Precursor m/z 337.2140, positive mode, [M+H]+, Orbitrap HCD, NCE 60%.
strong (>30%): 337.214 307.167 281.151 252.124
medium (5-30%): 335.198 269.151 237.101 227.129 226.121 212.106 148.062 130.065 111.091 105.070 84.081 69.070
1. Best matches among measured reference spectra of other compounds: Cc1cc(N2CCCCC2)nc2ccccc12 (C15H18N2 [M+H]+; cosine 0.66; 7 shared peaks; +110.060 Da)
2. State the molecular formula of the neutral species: C19H24N6
3. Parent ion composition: C19H25N6+
4. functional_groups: aniline nitrogen, benzene ring, piperidine, pyrazole, pyrimidine
5. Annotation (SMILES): Cc1ccc(Nc2nc(N3CCCCC3)nc3c2cnn3C)c(C)c1
